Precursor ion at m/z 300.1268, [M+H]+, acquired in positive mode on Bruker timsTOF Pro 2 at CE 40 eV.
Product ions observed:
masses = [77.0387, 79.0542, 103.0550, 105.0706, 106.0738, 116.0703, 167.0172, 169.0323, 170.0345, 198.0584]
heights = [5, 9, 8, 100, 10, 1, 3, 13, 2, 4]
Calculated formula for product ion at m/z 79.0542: C6H7+. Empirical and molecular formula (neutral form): C14H21NO4S. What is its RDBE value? 5. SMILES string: CCc1ccccc1S(=O)(=O)N(CCC(=O)O)C(C)C.
